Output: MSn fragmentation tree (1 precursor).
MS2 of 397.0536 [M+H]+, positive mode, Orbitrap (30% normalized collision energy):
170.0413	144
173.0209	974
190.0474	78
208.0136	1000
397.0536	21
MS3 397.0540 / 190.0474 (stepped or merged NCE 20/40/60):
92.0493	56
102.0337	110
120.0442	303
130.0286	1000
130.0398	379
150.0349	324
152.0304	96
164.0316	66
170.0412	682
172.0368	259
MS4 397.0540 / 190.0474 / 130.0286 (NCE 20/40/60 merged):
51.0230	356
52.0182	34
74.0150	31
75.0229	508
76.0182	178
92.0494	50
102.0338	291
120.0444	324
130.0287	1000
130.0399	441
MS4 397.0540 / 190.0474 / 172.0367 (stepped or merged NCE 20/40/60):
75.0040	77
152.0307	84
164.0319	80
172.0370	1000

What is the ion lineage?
C16H12ClF6N2O+, minus C8H5ClF3N gives C8H7F3NO+, minus F3H3 gives C8H4NO+
C16H12ClF6N2O+, minus C8H5ClF3N gives C8H7F3NO+, minus H2O gives C8H5F3N+
1. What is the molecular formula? C16H11ClF6N2O
2. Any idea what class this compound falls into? Trifluoromethylbenzenes
3. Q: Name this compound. Fluopyram
4. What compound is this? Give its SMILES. O=C(NCCc1ncc(C(F)(F)F)cc1Cl)c1ccccc1C(F)(F)F
